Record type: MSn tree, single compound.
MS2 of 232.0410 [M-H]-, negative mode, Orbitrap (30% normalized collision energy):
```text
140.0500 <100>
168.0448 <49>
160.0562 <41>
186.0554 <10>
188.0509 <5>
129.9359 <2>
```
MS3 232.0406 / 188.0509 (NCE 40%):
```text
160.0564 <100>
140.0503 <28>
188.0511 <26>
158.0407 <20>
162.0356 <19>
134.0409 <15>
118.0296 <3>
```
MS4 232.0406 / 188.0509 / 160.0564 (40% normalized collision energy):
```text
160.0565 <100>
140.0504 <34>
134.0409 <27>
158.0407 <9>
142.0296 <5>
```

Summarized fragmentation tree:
C12H7FNO3-, minus CO2 gives C11H7FNO-, minus CO gives C10H7FN-
What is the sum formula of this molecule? C12H8FNO3
Structure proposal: O=C(O)c1ccc(=O)n(-c2ccccc2F)c1
Compound: 1-(2-fluorophenyl)-6-oxo-1,6-dihydropyridine-3-carboxylic acid
